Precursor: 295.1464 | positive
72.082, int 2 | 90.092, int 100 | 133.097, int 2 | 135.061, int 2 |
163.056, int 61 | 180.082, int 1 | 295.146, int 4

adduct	[M+H]+
formula	C15H19FN2O3
fragments	163.056 C10H8FO+, 90.092 C4H12NO+
smiles	CCC(CO)NC(=O)NC(C)c1cc2cccc(F)c2o1
name	1-[1-(7-fluoro-1-benzofuran-2-yl)ethyl]-3-[(2R)-1-hydroxybutan-2-yl]urea
instrument	Bruker timsTOF Pro 2
collision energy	20 eV
